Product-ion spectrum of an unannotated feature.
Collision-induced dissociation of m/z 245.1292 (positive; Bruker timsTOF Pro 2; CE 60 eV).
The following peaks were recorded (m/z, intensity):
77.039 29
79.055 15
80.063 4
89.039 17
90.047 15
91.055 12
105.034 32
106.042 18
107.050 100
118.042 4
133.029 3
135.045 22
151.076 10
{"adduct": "[M+H]+", "precursor_ion": "C14H17N2O2+", "fragments": "135.045 C8H7O2+; 107.050 C7H7O+; 106.042 C7H6O+; 105.034 C7H5O+; 90.047 C7H6+; 89.039 C7H5+; 79.055 C6H7+; 77.039 C6H5+", "diagnostic_ions": "107.050 = hydroxybenzyl; 91.055 = benzyl/tropylium; 77.039 = phenyl", "formula": "C14H16N2O2", "rdbe": "8", "smiles": "COc1ccc(CNc2cccnc2)cc1OC"}
